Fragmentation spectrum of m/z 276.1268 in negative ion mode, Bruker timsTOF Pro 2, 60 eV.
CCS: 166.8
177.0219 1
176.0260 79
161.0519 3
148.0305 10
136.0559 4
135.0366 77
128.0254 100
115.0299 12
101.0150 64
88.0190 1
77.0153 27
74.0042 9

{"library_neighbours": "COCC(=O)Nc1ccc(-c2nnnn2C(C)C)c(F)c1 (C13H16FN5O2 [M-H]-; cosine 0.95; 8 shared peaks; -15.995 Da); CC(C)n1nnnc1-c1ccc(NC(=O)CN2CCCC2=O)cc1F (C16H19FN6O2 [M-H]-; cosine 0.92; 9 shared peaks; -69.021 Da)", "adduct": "[M-H]-", "formula": "C13H16FN5O", "fragments": "148.0305 C7H3FN3-, 136.0559 C8H7FN-", "smiles": "n1nc(-c2ccc(NC(=O)CC)cc2F)n(C(C)C)n1"}
